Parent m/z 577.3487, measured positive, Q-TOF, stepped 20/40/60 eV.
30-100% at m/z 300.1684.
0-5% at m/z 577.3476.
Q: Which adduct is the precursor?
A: [2M+Na]+
Q: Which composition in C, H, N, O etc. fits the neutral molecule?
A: C15H23N3O2
Q: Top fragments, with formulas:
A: 300.1684 C15H23N3NaO2+
